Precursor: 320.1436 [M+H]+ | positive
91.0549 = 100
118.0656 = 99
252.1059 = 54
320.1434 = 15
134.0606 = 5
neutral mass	319.1354
candidate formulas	C13H22FN3O3S (-0.8 ppm), C16H21N3O2S (+2.7 ppm), C14H23FNO4P (+4.5 ppm), C12H21N3O7 (-5.1 ppm), C13H22F5NS (-9.4 ppm); 43 CHNOPSFCl formulas within 10 ppm
formula	C16H21N3O2S
precursor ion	C16H22N3O2S+
diagnostic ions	91.0549 = benzyl/tropylium
smiles	CC1CC(S(=O)(=O)NCc2ccc(Cn3cccn3)cc2)C1
name	3-methyl-N-({4-[(1H-pyrazol-1-yl)methyl]phenyl}methyl)cyclobutane-1-sulfonamide
instrument	Bruker timsTOF Pro 2
collision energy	20/40/60 eV combined
ccs	171.0
